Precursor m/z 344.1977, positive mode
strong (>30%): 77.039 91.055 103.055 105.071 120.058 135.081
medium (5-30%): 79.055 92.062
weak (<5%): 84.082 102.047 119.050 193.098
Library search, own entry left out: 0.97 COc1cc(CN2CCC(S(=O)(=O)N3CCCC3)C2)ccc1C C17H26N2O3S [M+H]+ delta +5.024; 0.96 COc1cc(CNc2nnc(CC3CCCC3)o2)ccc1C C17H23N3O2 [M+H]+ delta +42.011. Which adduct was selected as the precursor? [M+H]+. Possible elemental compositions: C16H26FN3O4 (-0.9 ppm), C19H25N3O3 (+2.4 ppm), C19H28ClF2N (+7.5 ppm); 39 CHNOPSFCl formulas within 10 ppm. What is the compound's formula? C19H25N3O3. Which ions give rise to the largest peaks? 135.081 C9H11O+, 120.058 C6H6N3+, 105.071 C8H9+, 103.055 C8H7+, 92.062 C7H8+, 91.055 C7H7+, 79.055 C6H7+, 77.039 C6H5+. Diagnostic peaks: 91.055 = benzyl/tropylium; 77.039 = phenyl. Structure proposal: COc1cc(CNC(=O)c2c(C)nc(C(C)(C)C)[nH]c2=O)ccc1C. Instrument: Bruker timsTOF Pro 2. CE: 60 eV. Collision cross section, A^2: 195.0.
